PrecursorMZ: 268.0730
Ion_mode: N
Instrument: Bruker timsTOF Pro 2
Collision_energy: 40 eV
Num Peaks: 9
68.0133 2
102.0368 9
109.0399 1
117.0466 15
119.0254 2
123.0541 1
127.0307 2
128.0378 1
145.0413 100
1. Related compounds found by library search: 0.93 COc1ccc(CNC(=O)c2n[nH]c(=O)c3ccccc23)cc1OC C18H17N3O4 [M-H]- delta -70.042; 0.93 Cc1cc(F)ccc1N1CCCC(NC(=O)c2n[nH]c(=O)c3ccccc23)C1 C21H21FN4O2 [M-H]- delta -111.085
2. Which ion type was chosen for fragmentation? [M-H]-
3. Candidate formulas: C14H11N3O3 (+0.9 ppm), C10H15F3NO2P (+3.8 ppm), C11H18ClF2NS (-5.1 ppm), C9H20ClN3S2 (+5.8 ppm), C14H11F4N (-9.2 ppm); 26 CHNOPSFCl formulas within 10 ppm
4. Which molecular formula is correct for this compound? C14H11N3O3
5. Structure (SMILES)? C(=O)(NCc1ccco1)c1n[nH]c(=O)c2ccccc12
